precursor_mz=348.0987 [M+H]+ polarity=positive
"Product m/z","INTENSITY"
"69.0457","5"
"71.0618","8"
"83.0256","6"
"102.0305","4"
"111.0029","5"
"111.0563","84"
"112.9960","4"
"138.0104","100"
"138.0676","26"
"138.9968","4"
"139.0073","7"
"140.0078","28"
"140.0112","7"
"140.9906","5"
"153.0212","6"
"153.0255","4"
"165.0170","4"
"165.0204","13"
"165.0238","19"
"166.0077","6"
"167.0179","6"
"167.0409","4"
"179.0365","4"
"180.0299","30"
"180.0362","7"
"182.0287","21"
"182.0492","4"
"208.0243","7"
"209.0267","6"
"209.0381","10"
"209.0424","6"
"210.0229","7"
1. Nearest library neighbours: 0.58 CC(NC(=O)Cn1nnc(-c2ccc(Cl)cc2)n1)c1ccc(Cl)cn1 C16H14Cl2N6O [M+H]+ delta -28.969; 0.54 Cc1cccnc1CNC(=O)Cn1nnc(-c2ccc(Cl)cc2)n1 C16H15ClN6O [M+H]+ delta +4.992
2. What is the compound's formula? C14H14ClN7O2
3. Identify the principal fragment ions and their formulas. 180.0299 C9H2N5+, 165.0204 C9HN4+, 111.0563 C5H7N2O+, 83.0256 C3H3N2O+, 71.0618 C3H7N2+, 69.0457 C3H5N2+
4. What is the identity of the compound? 2-[5-(4-chlorophenyl)-2H-1,2,3,4-tetrazol-2-yl]-N-[1-(3-methyl-1,2,4-oxadiazol-5-yl)ethyl]acetamide
5. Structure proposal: c1(-c2ccc(Cl)cc2)nnn(CC(=O)NC(C)c2nc(C)no2)n1
6. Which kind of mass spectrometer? Bruker timsTOF Pro 2
7. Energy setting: 40 eV
8. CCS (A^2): 181.9
